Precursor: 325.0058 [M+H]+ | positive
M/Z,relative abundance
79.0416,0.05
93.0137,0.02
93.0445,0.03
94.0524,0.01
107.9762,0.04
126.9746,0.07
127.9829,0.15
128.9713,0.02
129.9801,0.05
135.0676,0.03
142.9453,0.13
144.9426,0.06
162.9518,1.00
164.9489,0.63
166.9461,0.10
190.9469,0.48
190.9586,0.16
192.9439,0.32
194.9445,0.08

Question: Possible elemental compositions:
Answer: C13H7Cl2FN4O (+1.3 ppm), C11H6ClFN6OS (-3.4 ppm), C10H11F2N2O2PS2 (+5.4 ppm), C7H9Cl2F3N4O3 (-5.7 ppm); 107 CHNOPSFCl formulas within 10 ppm
Question: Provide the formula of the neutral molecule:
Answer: C13H7Cl2FN4O
Question: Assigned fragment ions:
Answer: 190.9469 C7H2Cl2FO+; 162.9518 C6H2Cl2F+; 142.9453 C6HCl2+; 127.9829 C6H2ClF+; 126.9746 C6HClF+
Question: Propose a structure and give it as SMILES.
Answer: C(=O)(Nc1nnc2ccccn12)c1cc(F)c(Cl)cc1Cl
Question: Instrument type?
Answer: Bruker timsTOF Pro 2
Question: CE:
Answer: 60 eV
Question: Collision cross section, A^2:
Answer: 168.9
